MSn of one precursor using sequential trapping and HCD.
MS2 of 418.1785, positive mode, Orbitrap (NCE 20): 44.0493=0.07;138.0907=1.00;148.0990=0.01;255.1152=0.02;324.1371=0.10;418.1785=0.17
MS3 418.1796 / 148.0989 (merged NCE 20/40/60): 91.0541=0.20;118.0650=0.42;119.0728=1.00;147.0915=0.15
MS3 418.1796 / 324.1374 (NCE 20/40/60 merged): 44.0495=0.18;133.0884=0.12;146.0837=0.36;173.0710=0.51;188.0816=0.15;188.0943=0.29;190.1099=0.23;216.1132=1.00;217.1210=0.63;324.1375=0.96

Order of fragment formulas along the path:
C21H28N3O4S+, minus C12H16NO4S gives C9H12N2+
C21H28N3O4S+, minus C6H6O gives C15H22N3O3S+
- PRECURSOR_TYPE: [M+H]+
- Molecular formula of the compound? C21H27N3O4S
- Best-matching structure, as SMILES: O=S(=O)(CCC)N1CCc2ccc(NC(=O)NCCOc3ccccc3)cc2C1
